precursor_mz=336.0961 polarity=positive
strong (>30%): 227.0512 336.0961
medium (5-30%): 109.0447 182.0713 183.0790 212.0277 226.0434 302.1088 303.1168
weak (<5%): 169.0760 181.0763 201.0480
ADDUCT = [M+H]+
CANDIDATE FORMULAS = C11H24ClFNO3PS (+0.3 ppm), C19H14FN3S (-1.3 ppm), C13H22ClN3OS2 (-1.4 ppm), C11H18N3O7P (+1.8 ppm); 44 CHNOPSFCl formulas within 5 ppm
FORMULA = C19H14FN3S
DIAGNOSTIC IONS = 109.0447 = fluorobenzyl
SMILES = Cc1cc(-c2cccnc2)c(C#N)c(SCc2cccc(F)c2)n1
INSTRUMENT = Orbitrap ID-X
COLLISION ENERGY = stepped or merged NCE 20/45/60
